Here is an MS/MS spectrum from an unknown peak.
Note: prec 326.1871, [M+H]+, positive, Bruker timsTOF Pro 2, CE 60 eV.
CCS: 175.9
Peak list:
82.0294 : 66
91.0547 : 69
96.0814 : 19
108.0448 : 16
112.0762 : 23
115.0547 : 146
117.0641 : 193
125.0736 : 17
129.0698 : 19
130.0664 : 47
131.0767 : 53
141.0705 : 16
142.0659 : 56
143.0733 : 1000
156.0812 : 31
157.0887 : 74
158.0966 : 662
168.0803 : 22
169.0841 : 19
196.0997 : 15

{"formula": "C19H23N3O2", "smiles": "CCCc1ncc(CNC(=O)C(C)c2cn(C)c3ccccc23)o1"}
